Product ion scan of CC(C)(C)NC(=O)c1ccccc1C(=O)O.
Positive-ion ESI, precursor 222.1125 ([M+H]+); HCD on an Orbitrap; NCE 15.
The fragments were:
msms:
  57.0698: 7  # C4H9+
  74.0962: 21  # C4H12N+
  148.0392: 86  # C8H6NO2+
  149.0232: 100  # C8H5O3+
  166.0499: 32  # C8H8NO3+
  204.1020: 14  # C12H14NO2+
  222.1126: 25  # C12H16NO3+
